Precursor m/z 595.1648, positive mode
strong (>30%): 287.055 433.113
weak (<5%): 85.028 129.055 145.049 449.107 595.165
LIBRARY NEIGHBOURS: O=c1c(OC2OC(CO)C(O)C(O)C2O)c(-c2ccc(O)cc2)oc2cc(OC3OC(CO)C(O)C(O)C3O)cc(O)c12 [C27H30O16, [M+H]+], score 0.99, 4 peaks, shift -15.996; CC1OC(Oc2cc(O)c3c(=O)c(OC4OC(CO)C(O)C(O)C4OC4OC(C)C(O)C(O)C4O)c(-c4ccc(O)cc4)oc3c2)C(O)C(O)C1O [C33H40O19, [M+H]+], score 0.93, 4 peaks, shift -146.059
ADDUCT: [M+H]+
NEUTRAL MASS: 594.1585
FORMULA: C27H30O15
FRAGMENTS: 433.113 C21H21O10+; 287.055 C15H11O6+; 145.049 C6H9O4+
NP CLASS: Shikimates and Phenylpropanoids; Flavonoids
GROUPS: phenol; alcohol; glycoside; benzene ring
SMILES: CC1OC(Oc2cc(O)c3c(=O)c(OC4OC(CO)C(O)C(O)C4O)c(-c4ccc(O)cc4)oc3c2)C(O)C(O)C1O
REPORTED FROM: Vicia faba, Arabidopsis thaliana, Sinocrassula indica and 8 more
INSTRUMENT: Orbitrap ID-X
COLLISION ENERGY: 15% (normalized)
